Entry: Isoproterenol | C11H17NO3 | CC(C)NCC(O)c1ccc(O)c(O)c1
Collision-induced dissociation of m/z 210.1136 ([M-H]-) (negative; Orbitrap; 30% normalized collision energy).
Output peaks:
mz,intensity,formula
122.0369,526,C7H6O2-
149.0477,191,C8H7NO2-
192.1024,999,C11H14NO2-
